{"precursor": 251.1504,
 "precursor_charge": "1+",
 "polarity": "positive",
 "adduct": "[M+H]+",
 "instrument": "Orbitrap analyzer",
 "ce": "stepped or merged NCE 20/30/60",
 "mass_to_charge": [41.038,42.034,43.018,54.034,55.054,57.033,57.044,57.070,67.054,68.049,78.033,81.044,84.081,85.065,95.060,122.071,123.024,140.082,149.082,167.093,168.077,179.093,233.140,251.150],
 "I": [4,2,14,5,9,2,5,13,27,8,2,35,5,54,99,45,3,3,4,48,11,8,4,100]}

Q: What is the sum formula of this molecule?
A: C12H18N4O2
Q: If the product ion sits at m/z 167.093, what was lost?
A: C5H8O
Q: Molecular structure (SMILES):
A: CNc1nc(C)cc(C(=O)NCC2CCCO2)n1
Q: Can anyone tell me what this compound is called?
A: 6-methyl-2-(methylamino)-N-[(oxolan-2-yl)methyl]pyrimidine-4-carboxamide
